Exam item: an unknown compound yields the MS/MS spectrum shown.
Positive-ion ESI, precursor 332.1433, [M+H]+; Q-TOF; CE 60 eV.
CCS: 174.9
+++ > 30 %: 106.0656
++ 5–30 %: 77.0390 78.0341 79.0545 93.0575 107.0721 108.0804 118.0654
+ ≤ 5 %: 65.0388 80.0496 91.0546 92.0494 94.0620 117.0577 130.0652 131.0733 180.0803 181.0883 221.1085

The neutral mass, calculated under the [M+H]+ assumption, is 332.1433 - 1.0073 = 331.1360 Da.
Mass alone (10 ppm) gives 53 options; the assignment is C17H21N3O2S, error +1.7 ppm, RDBE 9.
My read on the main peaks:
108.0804 C7H10N+, loss of C10H12N2O2S
106.0656 C7H8N+, loss of C10H14N2O2S
93.0575 C6H7N+, loss of C11H15N2O2S
78.0341 C5H4N+, loss of C12H18N2O2S
77.0390 C6H5+, loss of C11H17N3O2S; phenyl
Fragment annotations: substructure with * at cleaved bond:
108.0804 *Cc1cccnc1C
106.0656 *Cc1cccnc1C
93.0575 *c1cccnc1C
78.0341 *c1cccnc1*
Spectrum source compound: CCNS(=O)(=O)c1ccc2c(c1)N(Cc1cccnc1C)CC2, C17H21N3O2S.
